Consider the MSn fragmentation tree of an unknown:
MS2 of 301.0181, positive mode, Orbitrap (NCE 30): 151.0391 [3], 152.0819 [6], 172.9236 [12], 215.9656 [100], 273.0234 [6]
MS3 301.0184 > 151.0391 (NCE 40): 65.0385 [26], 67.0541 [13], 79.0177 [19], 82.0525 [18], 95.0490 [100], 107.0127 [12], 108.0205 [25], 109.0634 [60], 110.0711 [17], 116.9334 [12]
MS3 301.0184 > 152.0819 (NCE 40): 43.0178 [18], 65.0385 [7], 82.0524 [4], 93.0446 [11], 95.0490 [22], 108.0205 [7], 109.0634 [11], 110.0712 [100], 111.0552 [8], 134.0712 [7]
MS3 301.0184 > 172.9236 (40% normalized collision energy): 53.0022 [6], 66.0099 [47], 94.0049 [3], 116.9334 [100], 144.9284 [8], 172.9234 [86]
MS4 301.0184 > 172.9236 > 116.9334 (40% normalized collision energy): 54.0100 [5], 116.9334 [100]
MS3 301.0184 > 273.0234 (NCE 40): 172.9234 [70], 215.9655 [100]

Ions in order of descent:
C11H14BrN2O3+ -(C6H12N2O)-> C5H2BrO2+ -(C2O2)-> C3H2Br+
C11H14BrN2O3+ -(CO)-> C10H14BrN2O2+
Question: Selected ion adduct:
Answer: [M+H]+
Question: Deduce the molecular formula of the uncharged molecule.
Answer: C11H13BrN2O3
Question: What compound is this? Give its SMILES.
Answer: C1CNC(=O)C(CC)N1C(=O)c1ccc(Br)o1
